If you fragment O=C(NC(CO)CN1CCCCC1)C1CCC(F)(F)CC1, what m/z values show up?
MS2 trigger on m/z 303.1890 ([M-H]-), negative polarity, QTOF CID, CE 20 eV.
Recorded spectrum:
>30%: 283.183 / 303.189
5-30%: 261.162 / 263.177
<5%: 183.114
